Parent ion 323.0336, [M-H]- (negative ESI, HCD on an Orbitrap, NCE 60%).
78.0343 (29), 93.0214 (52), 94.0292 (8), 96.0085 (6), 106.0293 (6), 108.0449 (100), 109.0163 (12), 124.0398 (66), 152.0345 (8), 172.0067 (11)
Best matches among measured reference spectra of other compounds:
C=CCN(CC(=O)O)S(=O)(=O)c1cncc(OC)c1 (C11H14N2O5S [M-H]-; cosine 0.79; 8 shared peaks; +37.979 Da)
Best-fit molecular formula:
C13H12N2O6S
Assign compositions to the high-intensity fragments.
172.0067 C6H6NO3S-, 152.0345 C7H6NO3-, 124.0398 C6H6NO2-, 108.0449 C6H6NO-, 106.0293 C6H4NO-, 94.0292 C5H4NO-, 93.0214 C5H3NO-, 78.0343 C5H4N-
Which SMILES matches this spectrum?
COc1cncc(S(=O)(=O)Nc2ccc(C(=O)O)cc2O)c1
